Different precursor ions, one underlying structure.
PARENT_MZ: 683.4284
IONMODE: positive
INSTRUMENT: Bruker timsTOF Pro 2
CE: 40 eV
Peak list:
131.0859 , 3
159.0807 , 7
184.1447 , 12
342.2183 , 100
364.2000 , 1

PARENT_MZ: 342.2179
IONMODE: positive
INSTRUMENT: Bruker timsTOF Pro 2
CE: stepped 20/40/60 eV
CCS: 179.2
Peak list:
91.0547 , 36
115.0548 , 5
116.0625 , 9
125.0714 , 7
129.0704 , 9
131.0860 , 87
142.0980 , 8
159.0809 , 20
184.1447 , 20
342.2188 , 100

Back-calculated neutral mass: 341.2106 from 683.4284 as [2M+H]+; 341.2106 from 342.2179 as [M+H]+.
{"formula": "C20H27N3O2", "fragments": "from the [2M+H]+ precursor, 342.2183 C20H28N3O2+; 184.1447 C9H18N3O+; 159.0807 C11H11O+", "smiles": "C1CC1(C)c1ccccc1C(=O)N1CCC2C(C1)NC(=O)N2C(C)C", "name": "(3aR,7aS)-5-[2-(1-methylcyclopropyl)benzoyl]-1-(propan-2-yl)-octahydro-1H-imidazo[4,5-c]pyridin-2-one"}
